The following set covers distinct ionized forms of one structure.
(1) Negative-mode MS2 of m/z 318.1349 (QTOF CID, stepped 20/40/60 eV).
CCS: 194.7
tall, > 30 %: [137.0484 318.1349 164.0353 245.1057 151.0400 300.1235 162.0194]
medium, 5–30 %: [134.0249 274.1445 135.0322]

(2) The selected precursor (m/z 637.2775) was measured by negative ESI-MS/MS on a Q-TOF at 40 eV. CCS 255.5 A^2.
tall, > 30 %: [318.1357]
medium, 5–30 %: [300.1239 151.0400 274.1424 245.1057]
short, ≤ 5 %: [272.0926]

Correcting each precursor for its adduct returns 319.1422 from 318.1349 as [M-H]-, 319.1424 from 637.2775 as [2M-H]-.
Formula: C17H21NO5
Fragments: from the [2M-H]- precursor, 318.1357 C17H20NO5-, 300.1239 C17H18NO4-, 274.1424 C16H20NO3-, 272.0926 C15H14NO4-, 151.0400 C8H7O3-
Smiles: CCOc1ccc(NC(=O)C2CC=CCC2C(=O)O)cc1CO
